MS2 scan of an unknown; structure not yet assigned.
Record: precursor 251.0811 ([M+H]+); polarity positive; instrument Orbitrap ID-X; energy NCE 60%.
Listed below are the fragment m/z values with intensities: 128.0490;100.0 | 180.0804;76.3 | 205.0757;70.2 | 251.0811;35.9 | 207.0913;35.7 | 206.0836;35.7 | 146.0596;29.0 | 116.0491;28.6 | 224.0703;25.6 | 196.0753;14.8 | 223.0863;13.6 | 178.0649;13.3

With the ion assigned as [M+H]+, the free molecule has mass 251.0811 - 1.0073 = 250.0738.
Only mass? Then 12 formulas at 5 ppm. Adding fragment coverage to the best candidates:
C7H11F5N2O2 -1.0 ppm, 44%
C15H10N2O2 -1.6 ppm, 100%
C6H12FN6O2P -2.1 ppm, 100%
C7H12ClFN6O -2.8 ppm, 48%
C8H7FN8O +4.6 ppm, 39%
Candidate C15H10N2O2 preferred (-1.6 ppm, RDBE 12); candidates such as C6H12FN6O2P achieve the same coverage only with more heteroatom kinds.
Observed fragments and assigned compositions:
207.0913 C14H11N2+, loss of carbon dioxide (CO2)
206.0836 C14H10N2+, loss of CHO2
205.0757 C14H9N2+, loss of formic acid (or H2O + CO) (CH2O2)
146.0596 C9H8NO+, loss of C6H3NO
128.0490 C9H6N+, loss of C6H5NO2
Substructure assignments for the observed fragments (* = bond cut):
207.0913 *c1cc(-c2cccnc2)nc2ccccc12
206.0836 *c1cc(-c2cccnc2)nc2ccccc12
205.0757 *c1cc(-c2cccnc2)nc2ccccc12
128.0490 *c1cc(*)c2ccccc2n1
Formula C15H10N2O2 - structure O=C(O)c1cc(-c2cccnc2)nc2ccccc12.
